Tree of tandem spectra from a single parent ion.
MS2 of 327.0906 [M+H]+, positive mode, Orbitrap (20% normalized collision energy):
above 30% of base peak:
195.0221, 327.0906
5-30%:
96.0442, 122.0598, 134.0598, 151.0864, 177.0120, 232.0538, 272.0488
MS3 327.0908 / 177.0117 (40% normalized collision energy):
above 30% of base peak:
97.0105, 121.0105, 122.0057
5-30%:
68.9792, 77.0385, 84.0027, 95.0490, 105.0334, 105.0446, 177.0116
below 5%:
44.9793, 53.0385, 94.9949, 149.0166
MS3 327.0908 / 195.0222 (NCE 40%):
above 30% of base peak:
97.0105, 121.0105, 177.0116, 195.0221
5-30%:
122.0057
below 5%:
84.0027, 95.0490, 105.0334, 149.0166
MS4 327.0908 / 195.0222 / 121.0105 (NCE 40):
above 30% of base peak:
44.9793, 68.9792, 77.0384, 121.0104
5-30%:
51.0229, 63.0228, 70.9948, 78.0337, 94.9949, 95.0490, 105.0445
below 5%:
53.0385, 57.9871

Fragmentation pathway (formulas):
C16H15N4O2S+, minus C8H10N2O gives C8H5N2OS+
Best-fit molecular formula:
C16H14N4O2S
Proposed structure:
O=C(c1cc(-c2cccs2)[nH]n1)N1CC(Oc2cccnc2)C1
